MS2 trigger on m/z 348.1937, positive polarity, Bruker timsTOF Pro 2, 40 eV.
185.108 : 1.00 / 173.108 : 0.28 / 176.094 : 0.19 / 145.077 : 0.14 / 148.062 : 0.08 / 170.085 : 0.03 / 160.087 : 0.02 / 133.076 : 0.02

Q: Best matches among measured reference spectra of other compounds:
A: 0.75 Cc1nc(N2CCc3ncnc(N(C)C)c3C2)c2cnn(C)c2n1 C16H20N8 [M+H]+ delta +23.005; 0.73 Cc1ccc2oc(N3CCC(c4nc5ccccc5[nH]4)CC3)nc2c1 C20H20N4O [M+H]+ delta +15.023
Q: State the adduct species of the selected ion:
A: [M+H]+
Q: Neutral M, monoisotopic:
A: 347.1858
Q: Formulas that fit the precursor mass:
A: C19H21N7 (+1.7 ppm), C13H23F2N7O2 (-4.9 ppm), C15H27ClFN5O (-6.9 ppm), C16H25N7S (-8.0 ppm), C18H28F3NS (-8.7 ppm); 37 CHNOPSFCl formulas within 10 ppm
Q: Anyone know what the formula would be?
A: C19H21N7
Q: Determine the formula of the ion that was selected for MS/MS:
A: C19H22N7+
Q: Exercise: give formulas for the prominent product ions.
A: 185.108 C12H13N2+; 176.094 C8H10N5+; 173.108 C11H13N2+; 148.062 C6H6N5+; 145.077 C9H9N2+
Q: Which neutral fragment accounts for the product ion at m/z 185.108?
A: C7H9N5
Q: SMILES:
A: CCn1cnc2c(NCc3ccc4c(c3)nc(C)n4C3CC3)ncnc21
